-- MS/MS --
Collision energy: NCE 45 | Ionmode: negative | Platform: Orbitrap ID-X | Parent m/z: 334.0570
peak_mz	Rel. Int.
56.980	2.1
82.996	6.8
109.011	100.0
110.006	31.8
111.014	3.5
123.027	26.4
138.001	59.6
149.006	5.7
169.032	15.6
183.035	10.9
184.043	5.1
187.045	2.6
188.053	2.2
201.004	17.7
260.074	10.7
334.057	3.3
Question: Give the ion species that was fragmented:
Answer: [M-H]-
Question: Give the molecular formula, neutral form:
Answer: C16H17NO3S2
Question: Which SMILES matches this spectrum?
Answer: CCOC(=O)c1sc(NC(=O)CSc2ccccc2)cc1C
